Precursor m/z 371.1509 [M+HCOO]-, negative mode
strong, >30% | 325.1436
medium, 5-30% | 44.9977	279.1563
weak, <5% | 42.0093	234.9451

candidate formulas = C11H16F2N10 (-0.2 ppm), C13H28ClN2O3P (+0.3 ppm), C13H22N6O2S (+0.6 ppm), C8H23ClN10S (+3.2 ppm), C10H20F6N4O (-4.4 ppm); 23 CHNOPSFCl formulas within 5 ppm
formula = C13H22N6O2S
fragments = 325.1436 C13H21N6O2S-, 279.1563 C12H19N6O2-
neutral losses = CH2O2 (formic acid from the adduct) to 325.1436
rdbe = 6
smiles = [N-]=[N+]=NCCCNC(=O)CCCCC1SCC2NC(=O)NC21
name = N-(3-Azidopropyl)biotinamide
instrument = Orbitrap ID-X
collision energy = NCE 15%
